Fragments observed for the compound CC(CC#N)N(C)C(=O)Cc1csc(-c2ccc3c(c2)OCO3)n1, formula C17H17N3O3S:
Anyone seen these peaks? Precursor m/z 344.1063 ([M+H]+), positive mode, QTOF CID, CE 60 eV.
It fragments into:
mass  RelativeIntensity  Ion
70.997  14
90.035  2
121.029  3  C7H5O2+
133.011  7
148.040  100
160.023  4  C9H6NS+
161.007  3
188.017  6  C10H6NOS+
218.028  24  C11H8NO2S+
